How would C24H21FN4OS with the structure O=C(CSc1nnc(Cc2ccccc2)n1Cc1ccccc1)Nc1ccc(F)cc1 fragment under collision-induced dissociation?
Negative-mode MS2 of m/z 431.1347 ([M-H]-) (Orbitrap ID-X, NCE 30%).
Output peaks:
mass/charge, RelativeIntensity (%), annotation
357.1507, 4, 
320.0851, 45, C18H14N3OS-
292.0883, 3, 
280.0902, 100, 
279.0824, 18, 
267.1040, 37, 
203.0514, 3, 
190.0434, 27, 
182.0071, 33, 
163.0213, 2, 
162.0009, 6, 
154.0122, 3, 
149.0272, 2, 
131.0607, 2, 
57.9751, 5, CNS-
